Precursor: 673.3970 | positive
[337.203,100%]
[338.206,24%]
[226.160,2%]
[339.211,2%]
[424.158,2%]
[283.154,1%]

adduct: [2M+H]+
formula: C20H24N4O
fragments: 337.203 C20H25N4O+
groups: amide; benzene ring; indole; pyrazole
smiles: Cc1ccc2c(CCNC(=O)c3ccnn3C3CCC3)cn(C)c2c1
name: 1-cyclobutyl-N-[2-(1,6-dimethyl-1H-indol-3-yl)ethyl]-1H-pyrazole-5-carboxamide
instrument: Bruker timsTOF Pro 2
collision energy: 20 eV
ccs: 257.4
